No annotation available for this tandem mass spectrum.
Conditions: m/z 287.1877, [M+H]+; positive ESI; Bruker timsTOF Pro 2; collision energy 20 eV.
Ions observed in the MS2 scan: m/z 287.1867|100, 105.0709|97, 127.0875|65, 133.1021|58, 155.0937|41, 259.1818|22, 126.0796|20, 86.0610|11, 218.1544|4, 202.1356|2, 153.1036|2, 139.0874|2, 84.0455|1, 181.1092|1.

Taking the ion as [M+H]+, the neutral mass is 287.1877 - 1.0073 = 286.1804 Da.
At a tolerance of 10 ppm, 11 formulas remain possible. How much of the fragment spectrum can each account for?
C13H23FN4O2 -0.3 ppm, 98%
C16H22N4O +3.7 ppm, 100%
C13H26N4OS -8.1 ppm, 92%
The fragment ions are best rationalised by C16H22N4O (delta +3.7 ppm, RDBE 8).
Explained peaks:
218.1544 C14H20NO+, loss of C2H3N3
155.0937 C6H11N4O+, loss of C10H12
133.1021 C10H13+, loss of C6H10N4O
105.0709 C8H9+, loss of C8H14N4O
86.0610 C4H8NO+, loss of C12H15N3
For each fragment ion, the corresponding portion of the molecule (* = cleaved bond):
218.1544 *C1COCC1NC(C)Cc1cccc(C)c1
155.0937 *NC1COCC1n1ccnn1
133.1021 *C(C)Cc1cccc(C)c1
105.0709 *Cc1cccc(C)c1
This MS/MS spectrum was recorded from Cc1cccc(CC(C)NC2COCC2n2ccnn2)c1, which has the formula C16H22N4O.
